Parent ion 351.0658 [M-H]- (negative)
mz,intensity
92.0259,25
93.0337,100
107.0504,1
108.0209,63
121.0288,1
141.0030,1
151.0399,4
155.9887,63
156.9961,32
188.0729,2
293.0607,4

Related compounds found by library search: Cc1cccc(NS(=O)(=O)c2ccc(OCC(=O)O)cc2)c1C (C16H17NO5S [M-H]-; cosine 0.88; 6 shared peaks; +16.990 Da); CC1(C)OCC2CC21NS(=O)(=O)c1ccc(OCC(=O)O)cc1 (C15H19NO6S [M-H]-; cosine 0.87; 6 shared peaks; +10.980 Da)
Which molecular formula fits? C15H16N2O6S
Peak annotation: 293.0607 C13H13N2O4S-, 156.9961 C6H5O3S-, 155.9887 C6H4O3S-, 151.0399 C8H7O3-, 93.0337 C6H5O-, 92.0259 C6H4O-
Tentative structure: Cc1noc(C2CC2)c1NS(=O)(=O)c1ccc(OCC(=O)O)cc1
MS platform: Bruker timsTOF Pro 2
Collision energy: 40 eV
CCS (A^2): 242.3
